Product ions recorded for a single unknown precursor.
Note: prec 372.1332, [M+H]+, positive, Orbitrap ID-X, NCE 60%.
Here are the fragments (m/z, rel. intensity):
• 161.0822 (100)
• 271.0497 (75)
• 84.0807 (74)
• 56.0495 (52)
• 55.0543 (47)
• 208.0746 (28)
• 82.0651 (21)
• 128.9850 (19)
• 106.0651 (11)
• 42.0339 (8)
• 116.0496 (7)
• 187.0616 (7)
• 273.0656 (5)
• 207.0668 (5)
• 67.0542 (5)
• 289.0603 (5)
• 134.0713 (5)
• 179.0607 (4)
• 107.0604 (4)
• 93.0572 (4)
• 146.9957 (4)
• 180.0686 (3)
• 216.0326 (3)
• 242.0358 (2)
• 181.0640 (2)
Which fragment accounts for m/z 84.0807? C5H10N+. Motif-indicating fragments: 84.0807 = tetrahydropyridinium (piperidine type). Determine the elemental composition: C17H18ClN7O. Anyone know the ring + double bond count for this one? 12. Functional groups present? amide; secondary amine; pyridine; piperidine; pyrazole; aryl chloride. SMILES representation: O=C(Nc1cn[nH]c1-c1ccccn1)c1nn(C2CCNCC2)cc1Cl.
